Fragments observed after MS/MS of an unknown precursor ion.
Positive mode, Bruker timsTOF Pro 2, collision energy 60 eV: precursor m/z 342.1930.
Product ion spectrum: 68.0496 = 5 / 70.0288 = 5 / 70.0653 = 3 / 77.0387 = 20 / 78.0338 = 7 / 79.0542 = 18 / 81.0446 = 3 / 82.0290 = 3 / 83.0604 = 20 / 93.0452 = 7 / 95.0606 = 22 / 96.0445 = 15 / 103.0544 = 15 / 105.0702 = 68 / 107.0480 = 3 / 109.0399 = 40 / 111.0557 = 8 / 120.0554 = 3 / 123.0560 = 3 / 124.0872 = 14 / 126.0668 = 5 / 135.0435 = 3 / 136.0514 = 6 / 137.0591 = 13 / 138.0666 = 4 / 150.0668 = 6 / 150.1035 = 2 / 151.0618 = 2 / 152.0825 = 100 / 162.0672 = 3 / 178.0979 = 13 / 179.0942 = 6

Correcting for [M+H-H2O]+, the parent compound comes out at 342.1930 + 17.0033 = 359.1963 Da.
There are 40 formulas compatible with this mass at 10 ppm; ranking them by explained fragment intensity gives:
C18H25N5O3 +1.5 ppm, 100%
C15H26FN5O4 -1.7 ppm, 100%
C16H30N3O4P -3.1 ppm, 100%
C17H30ClN3O3 -3.6 ppm, 100%
C13H26ClN9O +3.9 ppm, 100%
Result: C18H25N5O3 (+1.5 ppm, RDBE 9). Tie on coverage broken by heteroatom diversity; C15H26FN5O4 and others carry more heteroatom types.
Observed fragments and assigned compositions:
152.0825 C7H10N3O+, loss of C11H14N2O
137.0591 C8H9O2+, loss of C10H15N5
124.0872 C6H10N3+, loss of C12H14N2O2
109.0399 C5H5N2O+, loss of C13H19N3O
96.0445 C5H6NO+, loss of C13H18N4O
95.0606 C5H7N2+, loss of C13H17N3O2
83.0604 C4H7N2+, loss of C14H17N3O2
Substructures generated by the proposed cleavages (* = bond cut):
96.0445 *Cc1cc(C)on1
95.0606 *C(*)c1ccnn1C
83.0604 *c1ccnn1C
Candidate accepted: CCN1C(=O)CCC(C(=O)N(C)Cc2cc(C)on2)C1c1ccnn1C, C18H25N5O3.
